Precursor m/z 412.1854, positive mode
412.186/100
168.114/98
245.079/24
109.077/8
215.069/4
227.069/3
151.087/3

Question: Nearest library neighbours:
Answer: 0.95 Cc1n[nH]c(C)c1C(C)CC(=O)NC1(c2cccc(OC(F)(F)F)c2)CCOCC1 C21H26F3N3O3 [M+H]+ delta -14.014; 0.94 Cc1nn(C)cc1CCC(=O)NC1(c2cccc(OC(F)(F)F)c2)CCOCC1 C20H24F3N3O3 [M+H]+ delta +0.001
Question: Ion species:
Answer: [M+H]+
Question: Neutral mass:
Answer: 411.1770
Question: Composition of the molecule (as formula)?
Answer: C20H24F3N3O3
Question: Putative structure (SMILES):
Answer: Cc1c(CCC(=O)NC2(c3cccc(OC(F)(F)F)c3)CCOCC2)cnn1C
Question: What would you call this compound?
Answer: 3-(1,5-dimethyl-1H-pyrazol-4-yl)-N-{4-[3-(trifluoromethoxy)phenyl]oxan-4-yl}propanamide
Question: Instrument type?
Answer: Bruker timsTOF Pro 2
Question: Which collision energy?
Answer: 20 eV
Question: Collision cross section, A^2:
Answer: 187.2
